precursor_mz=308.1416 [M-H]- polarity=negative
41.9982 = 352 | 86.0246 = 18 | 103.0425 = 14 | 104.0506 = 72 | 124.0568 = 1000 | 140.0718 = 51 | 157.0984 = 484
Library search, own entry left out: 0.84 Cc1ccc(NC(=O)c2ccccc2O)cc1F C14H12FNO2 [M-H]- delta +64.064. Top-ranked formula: C15H20FN3O3. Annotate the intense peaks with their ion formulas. 157.0984 C7H13N2O2-; 140.0718 C7H10NO2-; 124.0568 C7H7FN-; 104.0506 C7H6N-; 41.9982 CNO-. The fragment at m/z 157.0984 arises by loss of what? C8H6FNO. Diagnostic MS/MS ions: 41.9982 = cyanate. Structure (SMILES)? Cc1cc(F)cc(NC(=O)NC2CCN(CC(=O)O)CC2)c1. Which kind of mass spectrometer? Orbitrap ID-X. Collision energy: 60% (normalized).
